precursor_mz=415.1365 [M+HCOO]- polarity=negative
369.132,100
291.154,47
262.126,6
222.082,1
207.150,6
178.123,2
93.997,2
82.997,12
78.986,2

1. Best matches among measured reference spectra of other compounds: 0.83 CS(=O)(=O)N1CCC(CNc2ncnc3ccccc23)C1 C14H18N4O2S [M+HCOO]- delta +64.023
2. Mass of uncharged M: 370.1385
3. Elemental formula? C17H26N2O3S2
4. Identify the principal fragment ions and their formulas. 369.132 C17H25N2O3S2-, 291.154 C16H23N2OS-, 82.997 C4H3S-
5. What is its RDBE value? 6
6. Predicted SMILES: CS(=O)(=O)N1CCCC(C(=O)NC(c2cccs2)C2CCCC2)C1
7. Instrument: Bruker timsTOF Pro 2
8. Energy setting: 20/40/60 eV combined
9. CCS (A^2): 196.2
